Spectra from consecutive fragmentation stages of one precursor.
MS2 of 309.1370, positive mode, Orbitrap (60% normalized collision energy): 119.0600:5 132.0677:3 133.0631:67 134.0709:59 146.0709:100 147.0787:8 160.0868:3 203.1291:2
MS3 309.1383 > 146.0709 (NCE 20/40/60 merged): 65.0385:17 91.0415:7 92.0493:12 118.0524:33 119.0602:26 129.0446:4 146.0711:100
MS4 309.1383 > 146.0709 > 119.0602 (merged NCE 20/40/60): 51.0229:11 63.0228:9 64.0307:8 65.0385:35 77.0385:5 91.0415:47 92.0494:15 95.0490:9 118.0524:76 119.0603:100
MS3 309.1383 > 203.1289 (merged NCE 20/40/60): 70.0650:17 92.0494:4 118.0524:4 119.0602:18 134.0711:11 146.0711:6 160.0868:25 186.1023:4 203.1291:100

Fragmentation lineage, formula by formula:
C14H21N4O2S+ -(C6H13NO2S)-> C8H8N3+ -(CHN)-> C7H7N2+
C14H21N4O2S+ -(C3H6O2S)-> C11H15N4+
- Determine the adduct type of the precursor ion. [M+H]+
- Molecular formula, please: C14H20N4O2S
- Translate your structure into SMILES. CCCS(=O)(=O)N1CCN(c2nc3ccccc3[nH]2)CC1
